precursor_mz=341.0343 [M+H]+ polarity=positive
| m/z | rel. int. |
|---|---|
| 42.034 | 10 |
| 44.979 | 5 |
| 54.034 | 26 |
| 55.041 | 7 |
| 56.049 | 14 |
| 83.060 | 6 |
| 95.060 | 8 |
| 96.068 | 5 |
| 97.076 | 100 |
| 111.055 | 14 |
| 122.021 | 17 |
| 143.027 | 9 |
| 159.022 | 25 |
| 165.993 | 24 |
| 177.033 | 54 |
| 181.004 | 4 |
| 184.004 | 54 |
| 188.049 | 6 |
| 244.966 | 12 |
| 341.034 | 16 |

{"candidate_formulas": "C8H13F4N2O4PS (+0.1 ppm), C20H8ClF3 (+1.1 ppm), C14H6FN6O2P (-1.1 ppm), C10H11F3N4O2S2 (-1.6 ppm), C11H15F2N2O2PS2 (-3.1 ppm); 66 CHNOPSFCl formulas within 5 ppm", "formula": "C10H11F3N4O2S2", "fragments": "244.966 C5H4F3N2O2S2+; 188.049 C6H10N3O2S+; 165.993 C5H3F3NS+; 159.022 C5H7N2O2S+; 143.027 C5H7N2OS+; 97.076 C5H9N2+; 95.060 C5H7N2+; 83.060 C4H7N2+", "rdbe": "6", "smiles": "Cc1cnn(C)c1S(=O)(=O)NCc1nc(C(F)(F)F)cs1", "instrument": "Orbitrap ID-X, MSn scans merged into one pseudo-MS2", "collision_energy": "merged NCE 20/30/40/60"}
